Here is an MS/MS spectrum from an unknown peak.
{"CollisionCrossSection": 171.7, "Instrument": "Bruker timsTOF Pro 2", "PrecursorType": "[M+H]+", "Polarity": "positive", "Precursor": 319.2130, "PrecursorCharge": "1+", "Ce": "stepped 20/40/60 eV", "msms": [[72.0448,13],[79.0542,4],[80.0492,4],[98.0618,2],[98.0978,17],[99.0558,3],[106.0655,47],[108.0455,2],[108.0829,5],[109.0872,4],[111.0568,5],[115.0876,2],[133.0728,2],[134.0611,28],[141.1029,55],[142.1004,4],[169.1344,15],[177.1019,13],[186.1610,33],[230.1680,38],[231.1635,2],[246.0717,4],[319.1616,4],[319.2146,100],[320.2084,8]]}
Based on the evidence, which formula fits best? C17H26N4O2. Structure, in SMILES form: CN(C)C(=O)N1CCN(C(=O)CCc2ccncc2)C(C)(C)C1.
